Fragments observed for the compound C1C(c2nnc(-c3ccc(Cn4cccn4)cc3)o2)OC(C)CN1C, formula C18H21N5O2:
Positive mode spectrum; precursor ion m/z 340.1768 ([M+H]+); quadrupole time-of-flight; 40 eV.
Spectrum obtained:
strong (>30%): 72.0808 86.0965 100.0761 114.0918
medium (5-30%): 70.0652 84.0808 157.0762 185.0717 227.0931 253.1095
weak (<5%): 72.0444 96.0812 142.0864 159.0555
Ion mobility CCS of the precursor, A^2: 198.3
